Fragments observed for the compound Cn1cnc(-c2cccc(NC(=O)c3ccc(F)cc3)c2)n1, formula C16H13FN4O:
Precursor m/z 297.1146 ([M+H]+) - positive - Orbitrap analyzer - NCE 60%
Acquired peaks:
95.0289;2% = C6H4F+|113.0394;23%|123.0237;100% = C7H4FO+|123.0346;30%|158.0710;3% = C9H8N3+
